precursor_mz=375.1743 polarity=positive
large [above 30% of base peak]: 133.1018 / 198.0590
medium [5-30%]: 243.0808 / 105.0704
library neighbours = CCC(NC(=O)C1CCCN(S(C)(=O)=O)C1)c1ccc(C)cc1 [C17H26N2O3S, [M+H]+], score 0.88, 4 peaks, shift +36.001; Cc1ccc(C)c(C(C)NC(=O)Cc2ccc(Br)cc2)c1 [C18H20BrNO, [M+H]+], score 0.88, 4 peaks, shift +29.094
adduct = [M+H]+
candidate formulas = C20H26N2O3S (+1.6 ppm), C20H23FN2O4 (+7.6 ppm), C13H27FN2O9 (-8.1 ppm), C16H28ClN4O2P (+8.5 ppm), C16H27F4O3P (+9.7 ppm); 91 CHNOPSFCl formulas within 10 ppm
formula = C20H26N2O3S
fragments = 198.0590 C9H12NO2S+, 133.1018 C10H13+, 105.0704 C8H9+
smiles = CCc1ccc(C(C)NC(=O)CNc2cc(S(C)(=O)=O)ccc2C)cc1
instrument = Bruker timsTOF Pro 2
collision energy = 20 eV
ccs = 187.9
